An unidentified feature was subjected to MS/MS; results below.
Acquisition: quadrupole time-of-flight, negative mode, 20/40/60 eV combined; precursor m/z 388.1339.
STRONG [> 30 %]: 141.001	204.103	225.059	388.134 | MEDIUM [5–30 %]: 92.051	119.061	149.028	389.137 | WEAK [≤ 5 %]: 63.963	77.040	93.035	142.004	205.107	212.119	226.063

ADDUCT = [M-H]-
FORMULA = C19H23N3O4S
SMILES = O=C(NC1CCCc2cn[nH]c21)C1(S(=O)(=O)c2ccccc2)CCOCC1
